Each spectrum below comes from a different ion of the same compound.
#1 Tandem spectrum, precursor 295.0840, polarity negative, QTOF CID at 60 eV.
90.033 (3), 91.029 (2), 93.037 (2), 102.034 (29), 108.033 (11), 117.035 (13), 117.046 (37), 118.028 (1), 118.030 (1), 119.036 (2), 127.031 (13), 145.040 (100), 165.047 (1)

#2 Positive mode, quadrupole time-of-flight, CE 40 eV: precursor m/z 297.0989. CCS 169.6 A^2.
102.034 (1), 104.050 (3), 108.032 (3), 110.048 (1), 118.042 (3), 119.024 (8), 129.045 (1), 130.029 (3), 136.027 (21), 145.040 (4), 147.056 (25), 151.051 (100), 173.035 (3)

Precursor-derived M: 296.0913 from 295.0840 as [M-H]-, 296.0916 from 297.0989 as [M+H]+.
- Give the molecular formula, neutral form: C15H12N4O3
- What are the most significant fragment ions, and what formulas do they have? from the [M+H]+ precursor, 151.051 C7H7N2O2+; 147.056 C8H7N2O+; 145.040 C8H5N2O+; 136.027 C6H4N2O2+; 119.024 C6H3N2O+
- Name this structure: N-(6-methoxypyridin-3-yl)-4-oxo-3,4-dihydrophthalazine-1-carboxamide
- Which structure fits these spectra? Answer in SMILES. c1cc(OC)ncc1NC(=O)c1n[nH]c(=O)c2ccccc12
